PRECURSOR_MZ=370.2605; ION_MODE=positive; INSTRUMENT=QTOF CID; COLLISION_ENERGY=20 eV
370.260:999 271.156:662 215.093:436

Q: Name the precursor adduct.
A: [M+H]+
Q: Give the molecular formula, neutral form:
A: C21H31N5O
Q: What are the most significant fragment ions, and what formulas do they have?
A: 271.156 C15H19N4O+, 215.093 C11H11N4O+
Q: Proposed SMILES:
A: CC1CCN(C(CNC(=O)c2ncn(C(C)(C)C)n2)c2ccccc2)CC1
Q: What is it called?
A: 1-tert-butyl-N-[2-(4-methylpiperidin-1-yl)-2-phenylethyl]-1H-1,2,4-triazole-3-carboxamide
